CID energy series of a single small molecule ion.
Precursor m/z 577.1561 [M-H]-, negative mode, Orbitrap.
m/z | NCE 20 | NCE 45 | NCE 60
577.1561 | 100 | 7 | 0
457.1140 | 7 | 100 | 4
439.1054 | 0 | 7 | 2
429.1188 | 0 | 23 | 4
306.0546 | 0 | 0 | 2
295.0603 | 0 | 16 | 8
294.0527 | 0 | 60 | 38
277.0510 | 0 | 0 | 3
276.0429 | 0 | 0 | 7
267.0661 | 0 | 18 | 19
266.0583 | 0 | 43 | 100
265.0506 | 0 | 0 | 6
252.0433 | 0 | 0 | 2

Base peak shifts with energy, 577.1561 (C27H29O14-) first, then 266.0583 (C16H10O4-) at the top of the ramp.
fragments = 457.1140 C23H21O10-, 429.1188 C22H21O9-, 295.0603 C17H11O5-, 294.0527 C17H10O5-, 267.0661 C16H11O4-, 266.0583 C16H10O4-
formula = C27H30O14
smiles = O=c1c(-c2ccc(OC3OC(CO)C(O)C(O)C3O)cc2)coc2c(C3OC(CO)C(O)C(O)C3O)c(O)ccc12
